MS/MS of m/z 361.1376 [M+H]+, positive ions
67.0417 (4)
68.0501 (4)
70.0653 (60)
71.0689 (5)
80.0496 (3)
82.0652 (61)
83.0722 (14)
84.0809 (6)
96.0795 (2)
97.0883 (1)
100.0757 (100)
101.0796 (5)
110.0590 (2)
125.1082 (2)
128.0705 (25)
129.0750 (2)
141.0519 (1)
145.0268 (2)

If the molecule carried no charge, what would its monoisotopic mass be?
360.1297
Possible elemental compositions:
C16H19F3N2O4 (+1.8 ppm), C21H22ClFO2 (+3.0 ppm), C11H20N8O4S (-6.9 ppm), C15H25N2O4PS (+8.5 ppm); 97 CHNOPSFCl formulas within 10 ppm
Q: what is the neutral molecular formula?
C16H19F3N2O4
Interpreted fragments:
100.0757 C5H10NO+; 82.0652 C5H8N+; 70.0653 C4H8N+
Any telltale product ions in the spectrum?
70.0653 = pyrrolinium (proline/pyrrolidine immonium)
Structure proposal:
O=C(CN1CCCC1C(=O)O)NCCOc1ccc(C(F)(F)F)cc1
Instrument:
Bruker timsTOF Pro 2
Collision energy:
60 eV
Collision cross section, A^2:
175.9
